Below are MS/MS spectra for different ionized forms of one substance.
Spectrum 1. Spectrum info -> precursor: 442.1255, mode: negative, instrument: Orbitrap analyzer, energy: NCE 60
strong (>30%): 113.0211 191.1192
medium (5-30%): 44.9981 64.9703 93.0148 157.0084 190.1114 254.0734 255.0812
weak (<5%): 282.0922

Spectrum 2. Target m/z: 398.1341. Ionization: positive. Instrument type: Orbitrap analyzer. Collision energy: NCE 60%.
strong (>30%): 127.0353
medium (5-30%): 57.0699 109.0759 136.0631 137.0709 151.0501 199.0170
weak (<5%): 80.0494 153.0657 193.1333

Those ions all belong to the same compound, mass 397.1273 from 442.1255 as [M+HCOO]-, 397.1268 from 398.1341 as [M+H]+.
FORMULA	C18H21F2N3O3S
FRAGMENTS	from the [M+H]+ precursor, 199.0170 C7H7N2O3S+, 137.0709 C7H9N2O+, 127.0353 C7H5F2+, 109.0759 C6H9N2+, 57.0699 C4H9+
SMILES	CC(C)CN1CCn2cc(S(=O)(=O)NCc3ccc(F)cc3F)cc2C1=O
